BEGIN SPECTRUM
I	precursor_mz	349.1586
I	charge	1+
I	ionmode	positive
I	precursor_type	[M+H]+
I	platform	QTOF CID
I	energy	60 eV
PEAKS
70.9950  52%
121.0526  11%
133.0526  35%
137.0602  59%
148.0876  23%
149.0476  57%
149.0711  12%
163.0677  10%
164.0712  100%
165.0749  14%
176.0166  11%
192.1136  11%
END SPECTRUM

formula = C18H24N2O3S
fragments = 176.0166 C9H6NOS+; 137.0602 C8H9O2+
smiles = CC1CN(Cc2csc(-c3ccc(OC)cc3OC)n2)CC(C)O1
